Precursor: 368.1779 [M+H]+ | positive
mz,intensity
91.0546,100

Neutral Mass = 367.1696
Candidate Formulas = C21H22FN3O2 (+2.8 ppm), C11H20F3N9O2 (+3.9 ppm), C17H31Cl2NO3 (+6.9 ppm), C15H27ClFN3O4 (+8.7 ppm); 56 CHNOPSFCl formulas within 10 ppm
Formula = C21H22FN3O2
Precursor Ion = C21H23FN3O2+
Diagnostic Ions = 91.0546 = benzyl/tropylium
Rdbe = 12
Smiles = Fc1ccccc1-c1noc(CN(Cc2ccccc2)CC2CCCO2)n1
Instrument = Bruker timsTOF Pro 2
Collision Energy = 60 eV
Ccs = 187.2
